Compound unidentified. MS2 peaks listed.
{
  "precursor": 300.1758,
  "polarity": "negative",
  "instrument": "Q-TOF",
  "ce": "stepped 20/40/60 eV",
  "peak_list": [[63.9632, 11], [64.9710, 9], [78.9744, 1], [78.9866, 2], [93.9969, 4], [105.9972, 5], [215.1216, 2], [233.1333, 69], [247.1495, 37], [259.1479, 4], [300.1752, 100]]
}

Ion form [M-H]-; neutral M computed as 300.1758 + 1.0073 = 301.1831.
Accurate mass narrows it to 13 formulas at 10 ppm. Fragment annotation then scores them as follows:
C22H23N +0.1 ppm, 76%
C12H21F2N7 +1.4 ppm, 77%
C14H27N3O2S +2.3 ppm, 100%
C16H28ClNO2 +7.4 ppm, 77%
C15H28NO3P +8.0 ppm, 84%
Only C14H27N3O2S explains m/z 63.9632, assigning it to O2S-; C15H28NO3P does not.
best_formula=C14H27N3O2S ppm_error=+2.3 rdbe=3
Interpreting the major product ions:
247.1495 C11H23N2O2S-, loss of C3H3N
233.1333 C10H21N2O2S-, loss of C4H5N
105.9972 C2H4NO2S-, loss of C12H22N2
64.9710 HO2S-, loss of C14H25N3
63.9632 O2S-, loss of C14H26N3
Substructure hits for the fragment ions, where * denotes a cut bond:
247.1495 *CS(=O)(=O)NC(C)CN1CC(C)CC(C)C1
233.1333 *S(=O)(=O)NC(C)CN1CC(C)CC(C)C1
Structure: CC1CC(C)CN(CC(C)NS(=O)(=O)CCCC#N)C1 (C14H27N3O2S).
